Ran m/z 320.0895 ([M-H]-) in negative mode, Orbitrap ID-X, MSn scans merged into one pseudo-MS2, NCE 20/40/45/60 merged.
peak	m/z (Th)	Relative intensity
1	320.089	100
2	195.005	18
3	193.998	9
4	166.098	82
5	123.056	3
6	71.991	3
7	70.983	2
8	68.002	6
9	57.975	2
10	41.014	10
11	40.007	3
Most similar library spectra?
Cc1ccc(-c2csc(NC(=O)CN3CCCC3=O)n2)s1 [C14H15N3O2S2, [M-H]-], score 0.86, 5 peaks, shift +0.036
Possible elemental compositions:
C15H19N3OS2 (-0.6 ppm), C10H11F4N7O (+2.0 ppm), C13H20ClNO6 (-3.5 ppm), C12H20FN3O2S2 (-4.1 ppm); 34 CHNOPSFCl formulas within 5 ppm
Elemental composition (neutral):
C15H19N3OS2
Determine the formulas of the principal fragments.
195.005 C8H7N2S2-, 193.998 C8H6N2S2-
Q: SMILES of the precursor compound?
Cc1ccc(-c2csc(NC(=O)CCC3CCNC3)n2)s1
